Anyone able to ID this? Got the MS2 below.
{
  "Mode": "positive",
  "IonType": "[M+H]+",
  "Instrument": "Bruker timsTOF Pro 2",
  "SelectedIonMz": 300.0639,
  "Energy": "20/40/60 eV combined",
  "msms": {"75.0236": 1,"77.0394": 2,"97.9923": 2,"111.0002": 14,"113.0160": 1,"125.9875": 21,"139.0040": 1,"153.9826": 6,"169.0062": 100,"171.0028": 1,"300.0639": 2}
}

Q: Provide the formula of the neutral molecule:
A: C13H14ClNO5
Q: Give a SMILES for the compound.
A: COc1ccc(Cl)cc1C(=O)N1CCOC(C(=O)O)C1
